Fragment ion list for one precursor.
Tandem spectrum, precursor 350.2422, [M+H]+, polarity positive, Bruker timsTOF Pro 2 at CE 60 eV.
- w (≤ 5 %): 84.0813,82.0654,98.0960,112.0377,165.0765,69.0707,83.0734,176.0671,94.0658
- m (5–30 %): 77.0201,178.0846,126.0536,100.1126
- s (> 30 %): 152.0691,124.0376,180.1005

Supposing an [M+H]+ ion, M works out to 350.2422 - 1.0073 = 349.2349 Da.
Tolerance 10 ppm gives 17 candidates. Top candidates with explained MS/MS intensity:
C17H30F3N3O +2.4 ppm, 99%
C15H27N9O +3.1 ppm, 92%
C14H31N5O5 +6.9 ppm, 87%
Since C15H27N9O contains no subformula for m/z 77.0201, and C17H30F3N3O yields C3H3F2+, the latter is preferred.
Fragment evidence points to C17H30F3N3O; deviation +2.4 ppm, 3 rings plus double bonds.
Main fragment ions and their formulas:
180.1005 C8H13F3N+, loss of C9H18N2O
178.0846 C8H11F3N+, loss of C9H20N2O
152.0691 C6H9F3N+, loss of C11H22N2O
126.0536 C4H7F3N+, loss of C13H24N2O
124.0376 C4H5F3N+, loss of C13H26N2O
100.1126 C6H14N+, loss of C11H17F3N2O
77.0201 C3H3F2+, loss of C14H28FN3O
Annotation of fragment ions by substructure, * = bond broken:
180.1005 *C1CCN(CCC(F)(F)F)CC1
178.0846 *C1CCN(CCC(F)(F)F)CC1
100.1126 *N1CCCCC1C
With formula C17H30F3N3O, the structure that explains the spectrum is C1CCN(C(=O)C(C)NC2CCN(CCC(F)(F)F)CC2)C(C)C1.
